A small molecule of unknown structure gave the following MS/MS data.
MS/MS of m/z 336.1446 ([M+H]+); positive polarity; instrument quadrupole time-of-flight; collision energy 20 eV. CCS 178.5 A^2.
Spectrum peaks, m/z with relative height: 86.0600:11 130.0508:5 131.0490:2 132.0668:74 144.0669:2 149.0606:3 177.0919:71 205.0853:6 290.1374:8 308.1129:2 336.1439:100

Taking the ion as [M+H]+, the neutral mass is 336.1446 - 1.0073 = 335.1373 Da.
Q: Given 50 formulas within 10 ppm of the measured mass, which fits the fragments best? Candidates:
C17H21NO6 +1.3 ppm, 100%
C11H22N5O5P +4.4 ppm, 100%
C10H18FN7O5 +5.9 ppm, 100%
C15H18FN5O3 -6.1 ppm, 99%
C15H20F3NO4 +8.6 ppm, 99%
Result: C17H21NO6 (+1.3 ppm, RDBE 8). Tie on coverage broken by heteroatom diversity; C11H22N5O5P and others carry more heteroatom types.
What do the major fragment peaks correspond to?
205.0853 C12H13O3+, loss of C5H9NO3
177.0919 C11H13O2+, loss of C6H9NO4
149.0606 C9H9O2+, loss of C8H13NO4
132.0668 C5H10NO3+, loss of C12H12O3
130.0508 C5H8NO3+, loss of C12H14O3
86.0600 C4H8NO+, loss of C13H14O5
Suggested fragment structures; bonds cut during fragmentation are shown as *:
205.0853 *C(=O)C1COc2c(cccc2OCC)C1
177.0919 *C1COc2c(cccc2OCC)C1
132.0668 *N1CCOC(C(=O)O)C1
130.0508 *N1CCOC(C(=O)O)C1
The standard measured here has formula C17H21NO6 and structure CCOc1cccc2c1OCC(C(=O)N1CCOC(C(=O)O)C1)C2.
